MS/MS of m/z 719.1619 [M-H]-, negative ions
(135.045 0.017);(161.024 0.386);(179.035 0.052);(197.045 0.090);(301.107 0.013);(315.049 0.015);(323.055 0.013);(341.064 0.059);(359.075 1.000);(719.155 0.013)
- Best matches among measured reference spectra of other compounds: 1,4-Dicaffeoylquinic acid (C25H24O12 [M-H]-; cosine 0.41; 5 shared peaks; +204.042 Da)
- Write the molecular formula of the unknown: C36H32O16
- Write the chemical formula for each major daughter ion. 197.045 C9H9O5-; 179.035 C9H7O4-; 161.024 C9H5O3-
- Fragment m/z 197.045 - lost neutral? C27H22O11
- Which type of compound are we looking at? Cyclobutane lignans
- Origin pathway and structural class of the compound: Shikimates and Phenylpropanoids / Lignans / Neolignans
- 2D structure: c1cc(CC(OC(=O)C2C(C(=O)OC(Cc3ccc(O)c(O)c3)C(=O)O)C(c3ccc(O)c(O)c3)C2c2ccc(O)c(O)c2)C(=O)O)cc(O)c1O
- Known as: Sagerinic acid
- MS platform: Orbitrap ID-X
- Energy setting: NCE 20%
